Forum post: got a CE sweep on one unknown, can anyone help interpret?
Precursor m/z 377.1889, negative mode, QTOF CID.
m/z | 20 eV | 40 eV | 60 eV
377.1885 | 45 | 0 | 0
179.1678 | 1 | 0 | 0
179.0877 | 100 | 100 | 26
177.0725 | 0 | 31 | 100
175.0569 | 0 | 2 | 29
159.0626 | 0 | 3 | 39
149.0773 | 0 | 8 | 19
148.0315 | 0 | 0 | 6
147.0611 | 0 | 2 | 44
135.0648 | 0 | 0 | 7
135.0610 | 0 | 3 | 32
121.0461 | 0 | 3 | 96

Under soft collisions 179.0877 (C11H12FO-) leads; under hard collisions 177.0725 (C11H10FO-) leads.
{"adduct": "[M-H]-", "fragments": "179.0877 C11H12FO-, 177.0725 C11H10FO-, 175.0569 C11H8FO-, 159.0626 C11H8F-, 149.0773 C10H10F-, 147.0611 C10H8F-, 135.0610 C9H8F-, 121.0461 C8H6F-", "formula": "C20H27FN2O4", "smiles": "CCOC(=O)N1CCC(NC(=O)C2(c3cccc(F)c3)CCOCC2)CC1"}
